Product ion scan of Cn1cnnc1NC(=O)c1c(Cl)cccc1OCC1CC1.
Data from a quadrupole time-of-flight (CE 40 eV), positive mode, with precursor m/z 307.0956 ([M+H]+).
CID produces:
154.9898(100) C7H4ClO2+
99.0670(54) C3H7N4+
125.0463(13) C4H5N4O+
166.9900(10) C8H4ClO2+
153.1140(9)
236.0228(9) C10H7ClN3O2+
125.0159(9) C7H6Cl+
146.0730(7)
229.0723(6) C11H9N4O2+
99.0001(6) C5H4Cl+
145.0653(3) C10H9O+
138.9949(3) C7H4ClO+
141.0105(3) C7H6ClO+
165.0110(3) C9H6ClO+
117.0699(2) C9H9+
